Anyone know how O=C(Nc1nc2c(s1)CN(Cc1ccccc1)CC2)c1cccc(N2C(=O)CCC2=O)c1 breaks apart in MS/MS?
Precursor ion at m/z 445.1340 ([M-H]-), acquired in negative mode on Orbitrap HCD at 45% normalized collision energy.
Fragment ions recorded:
big peaks (30-100%)	326.0606
mid-size peaks (5-30%)	150.9966 242.0572 292.0720 445.1358
